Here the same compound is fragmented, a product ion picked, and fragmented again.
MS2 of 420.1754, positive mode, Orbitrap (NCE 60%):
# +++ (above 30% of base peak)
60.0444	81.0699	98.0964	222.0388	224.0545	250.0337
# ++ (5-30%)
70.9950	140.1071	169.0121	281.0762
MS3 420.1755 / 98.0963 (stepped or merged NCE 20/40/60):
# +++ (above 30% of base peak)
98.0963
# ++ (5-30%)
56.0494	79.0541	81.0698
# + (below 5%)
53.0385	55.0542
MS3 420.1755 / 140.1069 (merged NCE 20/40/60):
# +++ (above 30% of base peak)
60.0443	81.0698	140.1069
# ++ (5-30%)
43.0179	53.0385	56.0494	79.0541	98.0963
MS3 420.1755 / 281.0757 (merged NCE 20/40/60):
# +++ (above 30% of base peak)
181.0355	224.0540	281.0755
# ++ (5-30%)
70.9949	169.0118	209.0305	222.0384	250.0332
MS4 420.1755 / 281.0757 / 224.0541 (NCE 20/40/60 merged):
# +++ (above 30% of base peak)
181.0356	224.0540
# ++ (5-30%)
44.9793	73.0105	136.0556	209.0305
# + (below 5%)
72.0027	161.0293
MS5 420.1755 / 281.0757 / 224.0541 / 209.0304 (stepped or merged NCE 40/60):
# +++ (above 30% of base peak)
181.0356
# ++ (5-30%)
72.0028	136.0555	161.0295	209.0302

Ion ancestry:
C21H27FN3O3S+, minus C15H15FN2O3S gives C6H12N+
C21H27FN3O3S+, minus C13H13FN2O2S gives C8H14NO+
C21H27FN3O3S+, minus C8H13NO gives C13H14FN2O2S+, minus C2H3NO gives C11H11FNOS+, minus CH3 gives C10H8FNOS+
Selected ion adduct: [M+H]+
Neutral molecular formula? C21H26FN3O3S
Output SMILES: COc1ccc(-c2nc(C)c(C(=O)N(C)C3CCC(NC(C)=O)CC3)s2)c(F)c1
